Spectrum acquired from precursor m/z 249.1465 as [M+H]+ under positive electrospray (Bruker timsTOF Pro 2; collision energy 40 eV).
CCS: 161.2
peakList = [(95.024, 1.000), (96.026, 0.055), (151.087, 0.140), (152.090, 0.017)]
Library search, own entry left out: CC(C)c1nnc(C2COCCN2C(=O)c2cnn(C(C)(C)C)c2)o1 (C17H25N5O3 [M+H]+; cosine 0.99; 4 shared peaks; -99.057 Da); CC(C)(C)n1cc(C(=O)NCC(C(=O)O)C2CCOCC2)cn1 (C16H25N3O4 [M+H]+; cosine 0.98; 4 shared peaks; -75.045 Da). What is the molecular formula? C11H16N6O. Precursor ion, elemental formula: C11H17N6O+. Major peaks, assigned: 151.087 C8H11N2O+; 95.024 C4H3N2O+. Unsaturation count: 7. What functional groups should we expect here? amide; pyrazole. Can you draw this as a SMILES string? Cc1nc(NC(=O)c2cnn(CC(C)C)c2)n[nH]1.
